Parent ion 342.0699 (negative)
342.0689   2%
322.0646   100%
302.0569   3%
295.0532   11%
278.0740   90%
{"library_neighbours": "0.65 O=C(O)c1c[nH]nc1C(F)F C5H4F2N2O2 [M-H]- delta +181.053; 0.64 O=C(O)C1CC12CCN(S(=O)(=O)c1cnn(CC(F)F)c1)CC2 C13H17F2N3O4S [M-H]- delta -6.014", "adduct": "[M-H]-", "neutral_mass": "343.0768", "formula": "C17H11F2N3O3", "fragments": "322.0646 C17H9FN3O3-, 302.0569 C17H8N3O3-, 278.0740 C16H9FN3O-", "smiles": "O=C(O)c1ccc(F)c(NC(=O)c2ccc(-n3cccn3)c(F)c2)c1", "instrument": "Bruker timsTOF Pro 2", "collision_energy": "20 eV", "ccs": "177.7"}
